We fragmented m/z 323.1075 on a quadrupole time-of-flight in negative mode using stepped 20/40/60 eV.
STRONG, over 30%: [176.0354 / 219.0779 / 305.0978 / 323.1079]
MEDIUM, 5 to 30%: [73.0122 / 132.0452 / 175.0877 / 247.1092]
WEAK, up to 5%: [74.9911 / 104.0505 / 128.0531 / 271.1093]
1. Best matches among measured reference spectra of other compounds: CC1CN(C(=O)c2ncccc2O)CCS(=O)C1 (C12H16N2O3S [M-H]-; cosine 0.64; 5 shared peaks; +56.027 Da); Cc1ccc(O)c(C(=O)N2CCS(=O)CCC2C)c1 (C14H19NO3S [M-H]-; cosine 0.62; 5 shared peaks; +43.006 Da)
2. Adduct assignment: [M-H]-
3. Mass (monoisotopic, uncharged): 324.1144
4. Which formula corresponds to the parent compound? C15H20N2O4S
5. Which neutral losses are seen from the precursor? H2O (water) to 305.0978
6. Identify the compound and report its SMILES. OC(=O)c1cccc(CNC(=O)N2CCS(=O)CC(C)C2)c1
